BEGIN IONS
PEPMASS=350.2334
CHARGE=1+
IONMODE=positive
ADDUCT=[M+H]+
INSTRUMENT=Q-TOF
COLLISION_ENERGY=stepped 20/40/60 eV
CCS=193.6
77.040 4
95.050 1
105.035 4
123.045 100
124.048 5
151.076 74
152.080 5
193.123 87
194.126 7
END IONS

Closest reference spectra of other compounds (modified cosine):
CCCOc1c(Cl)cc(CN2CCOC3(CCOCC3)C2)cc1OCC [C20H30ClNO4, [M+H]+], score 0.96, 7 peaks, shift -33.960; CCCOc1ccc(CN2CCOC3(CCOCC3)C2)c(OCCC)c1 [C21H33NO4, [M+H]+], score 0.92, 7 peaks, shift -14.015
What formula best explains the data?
C20H31NO4
Fragment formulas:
193.123 C12H17O2+; 151.076 C9H11O2+; 123.045 C7H7O2+
Structurally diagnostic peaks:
77.040 = phenyl
Please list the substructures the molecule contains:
tertiary amine; benzene ring; morpholine
Structure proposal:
N1(Cc2ccc(OCCC)c(OCC)c2)CCOC2(CCOCC2)C1
